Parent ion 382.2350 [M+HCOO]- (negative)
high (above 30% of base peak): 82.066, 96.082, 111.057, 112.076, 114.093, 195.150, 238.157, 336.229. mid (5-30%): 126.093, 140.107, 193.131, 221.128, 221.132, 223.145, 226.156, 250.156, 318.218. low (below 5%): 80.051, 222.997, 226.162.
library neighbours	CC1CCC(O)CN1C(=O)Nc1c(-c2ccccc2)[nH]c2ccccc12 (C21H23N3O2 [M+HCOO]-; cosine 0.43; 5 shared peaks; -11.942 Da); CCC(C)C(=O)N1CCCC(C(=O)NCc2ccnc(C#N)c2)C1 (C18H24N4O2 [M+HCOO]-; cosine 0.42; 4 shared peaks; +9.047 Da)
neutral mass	337.2365
candidate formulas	C18H31N3O3 (+0.8 ppm), C16H33F2N3S (+1.4 ppm), C15H32FN3O4 (-2.6 ppm), C18H31F4N (-7.3 ppm), C13H29F2N7O (-10.0 ppm); 16 CHNOPSFCl formulas within 10 ppm
formula	C18H31N3O3
precursor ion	C19H32N3O5-
neutral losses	CH2O2 (formic acid from the adduct) to 336.229
smiles	O=C(C1CCCCC1)N1CCC(NC(=O)N2CCCC2CCO)C1
instrument	Bruker timsTOF Pro 2
collision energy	40 eV
ccs	199.1
